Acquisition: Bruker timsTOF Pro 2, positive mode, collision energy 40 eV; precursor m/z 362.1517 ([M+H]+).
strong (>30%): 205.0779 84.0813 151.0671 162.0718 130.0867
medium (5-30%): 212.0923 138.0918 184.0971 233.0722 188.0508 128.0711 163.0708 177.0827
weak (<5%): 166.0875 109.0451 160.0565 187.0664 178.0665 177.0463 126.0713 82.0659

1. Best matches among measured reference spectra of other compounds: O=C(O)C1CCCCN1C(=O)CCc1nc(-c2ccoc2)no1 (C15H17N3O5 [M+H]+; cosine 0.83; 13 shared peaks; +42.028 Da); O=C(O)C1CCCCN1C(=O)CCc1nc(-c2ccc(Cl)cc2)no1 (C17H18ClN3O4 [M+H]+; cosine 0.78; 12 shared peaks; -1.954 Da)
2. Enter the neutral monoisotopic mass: 361.1438
3. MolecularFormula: C18H20FN3O4
4. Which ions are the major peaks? 205.0779 C11H10FN2O+, 151.0671 C8H8FN2+, 84.0813 C5H10N+
5. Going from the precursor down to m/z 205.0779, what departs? C7H11NO3
6. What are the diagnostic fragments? 109.0451 = fluorobenzyl; 84.0813 = tetrahydropyridinium (piperidine type)
7. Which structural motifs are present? carboxylic acid, amide, benzene ring, piperidine, aryl fluoride
8. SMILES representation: Cc1ccc(-c2noc(CCC(=O)N3CCCCC3C(=O)O)n2)cc1F
